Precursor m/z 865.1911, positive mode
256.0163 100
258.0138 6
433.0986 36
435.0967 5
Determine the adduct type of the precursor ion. [2M+H]+. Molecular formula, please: C21H21ClN2O4S. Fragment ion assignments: 256.0163 C14H7ClNO2+. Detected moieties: amide, sulfone, nitrile, benzene ring, piperidine, aryl chloride. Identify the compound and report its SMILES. CS(=O)(=O)CC1CCCN(C(=O)c2cccc(Oc3cccc(Cl)c3C#N)c2)C1. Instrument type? Bruker timsTOF Pro 2. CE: 60 eV. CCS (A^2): 266.8.
